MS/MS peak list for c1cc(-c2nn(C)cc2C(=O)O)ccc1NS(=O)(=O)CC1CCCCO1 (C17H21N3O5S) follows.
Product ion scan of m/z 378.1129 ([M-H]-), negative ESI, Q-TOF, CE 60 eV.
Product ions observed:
144.056,0.03;155.049,0.04;157.064,1.00;170.071,0.07;171.079,0.06;172.087,0.07
CCS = 207.7
